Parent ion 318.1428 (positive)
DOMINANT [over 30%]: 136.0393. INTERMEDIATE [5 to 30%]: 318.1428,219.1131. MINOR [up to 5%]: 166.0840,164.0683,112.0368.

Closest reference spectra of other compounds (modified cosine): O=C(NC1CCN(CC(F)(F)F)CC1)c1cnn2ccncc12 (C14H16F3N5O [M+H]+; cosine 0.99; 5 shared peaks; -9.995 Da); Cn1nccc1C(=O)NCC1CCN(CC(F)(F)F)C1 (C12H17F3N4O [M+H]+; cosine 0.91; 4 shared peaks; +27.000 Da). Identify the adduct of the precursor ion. [M+H]+. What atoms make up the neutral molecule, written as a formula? C14H18F3N3O2. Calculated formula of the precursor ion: C14H19F3N3O2+. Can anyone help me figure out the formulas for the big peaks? 219.1131 C12H15N2O2+; 166.0840 C7H11F3N+; 136.0393 C7H6NO2+. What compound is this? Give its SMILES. Cn1cc(C(=O)NC2CCN(CC(F)(F)F)CC2)ccc1=O. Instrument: Orbitrap ID-X. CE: NCE 30%.
